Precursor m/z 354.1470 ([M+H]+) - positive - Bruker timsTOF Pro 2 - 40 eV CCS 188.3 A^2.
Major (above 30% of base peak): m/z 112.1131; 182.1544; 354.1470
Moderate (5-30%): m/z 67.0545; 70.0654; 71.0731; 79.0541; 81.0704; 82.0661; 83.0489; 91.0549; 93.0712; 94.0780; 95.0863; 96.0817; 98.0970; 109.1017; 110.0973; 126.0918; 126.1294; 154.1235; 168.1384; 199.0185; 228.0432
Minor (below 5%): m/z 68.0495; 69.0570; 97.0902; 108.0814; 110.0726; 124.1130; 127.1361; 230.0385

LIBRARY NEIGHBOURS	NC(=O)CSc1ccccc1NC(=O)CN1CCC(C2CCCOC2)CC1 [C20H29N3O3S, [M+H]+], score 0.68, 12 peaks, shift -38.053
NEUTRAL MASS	353.1394
FORMULA	C18H24ClNO4
SMILES	O=C(O)c1ccc(OCCN2CCC(C3CCOCC3)C2)c(Cl)c1
